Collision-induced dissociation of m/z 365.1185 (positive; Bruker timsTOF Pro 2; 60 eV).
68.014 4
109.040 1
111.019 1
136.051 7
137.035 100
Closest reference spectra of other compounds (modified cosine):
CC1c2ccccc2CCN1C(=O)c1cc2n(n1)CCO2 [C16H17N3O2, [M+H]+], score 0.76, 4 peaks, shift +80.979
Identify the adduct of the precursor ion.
[M+H]+
Candidate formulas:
C13H20N2O10 (-1.6 ppm), C17H18ClFN4O2 (+2.7 ppm), C17H26ClFOS2 (+4.0 ppm), C14H28Cl2FO3P (-6.8 ppm), C11H21N6O4PS (+8.1 ppm); 121 CHNOPSFCl formulas within 10 ppm
Molecular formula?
C17H18ClFN4O2
Molecular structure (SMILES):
CC1CN(c2ccc(Cl)c(F)c2)CCN1C(=O)c1cc2n(n1)CCO2
So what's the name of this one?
4-(4-chloro-3-fluorophenyl)-2-methyl-1-{2H,3H-pyrazolo[3,2-b][1,3]oxazole-6-carbonyl}piperazine
